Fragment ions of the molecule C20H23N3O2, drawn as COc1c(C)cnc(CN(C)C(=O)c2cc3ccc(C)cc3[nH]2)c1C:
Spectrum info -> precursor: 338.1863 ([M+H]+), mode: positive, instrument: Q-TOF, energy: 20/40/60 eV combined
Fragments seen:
(77.0388,10%) C6H5+
(91.0546,5%) C7H7+
(93.0701,12%)
(103.0547,24%) C8H7+
(120.0811,36%) C8H10N+
(130.0656,13%) C9H8N+
(150.0919,54%) C9H12NO+
(158.0605,31%) C10H8NO+
(181.1342,100%) C10H17N2O+
(207.1132,7%) C11H15N2O2+
(307.1449,3%) C19H19N2O2+
(338.1873,39%) C20H24N3O2+
CCS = 187.6
